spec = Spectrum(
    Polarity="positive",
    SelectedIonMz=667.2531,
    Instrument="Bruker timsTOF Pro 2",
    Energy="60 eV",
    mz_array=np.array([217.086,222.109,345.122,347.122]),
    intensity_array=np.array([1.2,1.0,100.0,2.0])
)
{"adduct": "[2M+Na]+", "formula": "C19H18N2O3", "smiles": "C1NC(=O)c2ccccc2C1C(=O)NC1c2ccccc2CC1O", "name": "N-[(1S,2S)-2-hydroxy-2,3-dihydro-1H-inden-1-yl]-1-oxo-1,2,3,4-tetrahydroisoquinoline-4-carboxamide"}
